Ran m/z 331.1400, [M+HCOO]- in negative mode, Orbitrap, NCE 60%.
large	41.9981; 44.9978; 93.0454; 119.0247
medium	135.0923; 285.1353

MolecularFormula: C15H18N4O2. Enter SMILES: Cn1cc(C(=O)Nc2ccncc2)c(C2CCOCC2)n1. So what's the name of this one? 1-methyl-3-(oxan-4-yl)-N-(pyridin-4-yl)-1H-pyrazole-4-carboxamide.
